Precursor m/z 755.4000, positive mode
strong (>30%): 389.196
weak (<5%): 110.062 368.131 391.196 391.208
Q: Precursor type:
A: [2M+Na]+
Q: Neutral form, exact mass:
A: 366.2056
Q: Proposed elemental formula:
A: C21H26N4O2
Q: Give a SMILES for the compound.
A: Cc1nn(C)c(C)c1C1C(CNCc2cc3ccccc3o2)CC(=O)N1C
Q: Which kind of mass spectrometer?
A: Bruker timsTOF Pro 2
Q: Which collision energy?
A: 20/40/60 eV combined
Q: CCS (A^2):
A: 282.6
